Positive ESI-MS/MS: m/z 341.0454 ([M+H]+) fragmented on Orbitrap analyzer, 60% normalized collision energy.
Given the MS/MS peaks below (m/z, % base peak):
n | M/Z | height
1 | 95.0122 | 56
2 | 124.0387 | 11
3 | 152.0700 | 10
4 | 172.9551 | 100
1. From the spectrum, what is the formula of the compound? C15H14Cl2N2O3
2. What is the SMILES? C(CCNC(=O)c1ccco1)NC(=O)c1cc(Cl)ccc1Cl
3. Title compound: N-{3-[(2,5-dichlorobenzoyl)amino]propyl}-2-furamide
